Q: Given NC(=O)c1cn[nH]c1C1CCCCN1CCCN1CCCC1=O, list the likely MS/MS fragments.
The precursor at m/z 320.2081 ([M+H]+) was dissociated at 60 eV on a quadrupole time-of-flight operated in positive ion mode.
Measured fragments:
m/e | I | ion
----- | ----- | -----
68.0496 | 4 | C4H6N+
69.0332 | 7 | C4H5O+
70.0651 | 24 | C4H8N+
98.0604 | 100 | C5H8NO+
126.0918 | 32 | C7H12NO+
